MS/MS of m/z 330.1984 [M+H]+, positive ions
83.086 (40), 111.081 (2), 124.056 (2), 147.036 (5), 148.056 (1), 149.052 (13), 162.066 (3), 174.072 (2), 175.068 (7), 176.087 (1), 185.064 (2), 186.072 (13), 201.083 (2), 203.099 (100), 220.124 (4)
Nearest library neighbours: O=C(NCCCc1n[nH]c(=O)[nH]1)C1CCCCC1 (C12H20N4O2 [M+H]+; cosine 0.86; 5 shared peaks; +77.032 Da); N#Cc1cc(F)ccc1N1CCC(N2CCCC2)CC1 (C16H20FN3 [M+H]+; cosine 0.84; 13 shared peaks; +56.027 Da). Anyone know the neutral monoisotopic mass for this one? 329.1903. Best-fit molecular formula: C19H24FN3O. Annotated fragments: 220.124 C12H15FN3+, 203.099 C12H12FN2+, 186.072 C12H9FN+, 175.068 C10H8FN2+, 149.052 C8H6FN2+, 147.036 C8H4FN2+, 83.086 C6H11+. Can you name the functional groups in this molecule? amide, aniline nitrogen, nitrile, benzene ring, piperidine, aryl fluoride. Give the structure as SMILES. C1CC(NC(=O)CC2CCCC2)CCN1c1ccc(F)cc1C#N. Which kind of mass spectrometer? Bruker timsTOF Pro 2. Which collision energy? 40 eV. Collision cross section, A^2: 181.0.
